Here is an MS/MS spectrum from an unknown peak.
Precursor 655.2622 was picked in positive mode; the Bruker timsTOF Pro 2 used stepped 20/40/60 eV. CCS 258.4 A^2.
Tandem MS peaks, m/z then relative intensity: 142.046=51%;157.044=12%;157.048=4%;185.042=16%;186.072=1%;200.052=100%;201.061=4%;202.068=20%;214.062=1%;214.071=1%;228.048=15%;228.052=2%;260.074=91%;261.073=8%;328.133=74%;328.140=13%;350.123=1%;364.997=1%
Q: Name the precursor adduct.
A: [2M+H]+
Q: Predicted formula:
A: C16H19F2NO4
Q: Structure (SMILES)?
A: c1c(F)ccc(F)c1C(NC(=O)COC1CCCC1)C(=O)OC
Q: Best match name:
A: methyl 2-[2-(cyclopentyloxy)acetamido]-2-(2,5-difluorophenyl)acetate
